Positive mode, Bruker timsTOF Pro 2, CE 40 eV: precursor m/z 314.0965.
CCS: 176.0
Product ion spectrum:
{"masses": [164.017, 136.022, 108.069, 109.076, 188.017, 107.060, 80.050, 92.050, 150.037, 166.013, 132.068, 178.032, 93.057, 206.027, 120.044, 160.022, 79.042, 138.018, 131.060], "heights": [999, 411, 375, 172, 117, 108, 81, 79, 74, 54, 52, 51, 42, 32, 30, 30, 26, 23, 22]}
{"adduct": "[M+H]+", "formula": "C16H15N3O2S", "smiles": "O=C(CC1Sc2ccccc2NC1=O)NCc1ccncc1"}
